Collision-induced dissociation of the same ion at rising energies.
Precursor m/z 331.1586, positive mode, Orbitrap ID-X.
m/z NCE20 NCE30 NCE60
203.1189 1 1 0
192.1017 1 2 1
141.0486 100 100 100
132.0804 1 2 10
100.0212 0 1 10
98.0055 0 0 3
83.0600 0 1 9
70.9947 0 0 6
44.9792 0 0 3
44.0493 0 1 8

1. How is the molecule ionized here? [M+H]+
2. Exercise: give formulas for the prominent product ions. 141.0486 C6H9N2S+
3. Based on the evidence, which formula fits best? C17H22N4OS
4. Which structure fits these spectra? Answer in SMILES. C1c2ccccc2CC(C(=O)NC)N1Cc1cnc(N(C)C)s1
